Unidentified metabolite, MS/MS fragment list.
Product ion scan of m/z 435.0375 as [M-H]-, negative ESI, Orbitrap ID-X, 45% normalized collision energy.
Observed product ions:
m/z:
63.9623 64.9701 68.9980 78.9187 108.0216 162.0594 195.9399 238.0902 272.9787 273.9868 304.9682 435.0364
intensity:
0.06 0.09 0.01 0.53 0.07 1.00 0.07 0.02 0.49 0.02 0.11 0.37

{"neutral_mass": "436.0456", "precursor_ion": "C19H20BrN2O3S-", "fragments": "272.9787 C13H8BrNO-; 162.0594 C6H12NO2S-; 78.9187 Br-", "diagnostic_ions": "78.9187 = bromide", "formula": "C19H21BrN2O3S", "rdbe": "10", "class": "Benzenoids > Benzene and substituted derivatives > Anilides", "groups": "amide, sulfonamide, benzene ring, aryl bromide", "smiles": "O=C(Nc1cccc(Br)c1)c1cccc(S(=O)(=O)N2CCCCCC2)c1", "name": "AK-7"}
